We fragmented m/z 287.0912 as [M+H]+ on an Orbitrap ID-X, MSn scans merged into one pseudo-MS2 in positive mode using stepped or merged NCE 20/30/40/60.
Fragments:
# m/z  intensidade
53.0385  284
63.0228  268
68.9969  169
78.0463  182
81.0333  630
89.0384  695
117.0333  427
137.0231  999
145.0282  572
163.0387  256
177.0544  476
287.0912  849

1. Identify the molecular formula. C16H14O5
2. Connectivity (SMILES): COc1cc(C=CC(=O)c2ccc(O)cc2O)ccc1O
3. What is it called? Homobutein
4. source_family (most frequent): Fabaceae
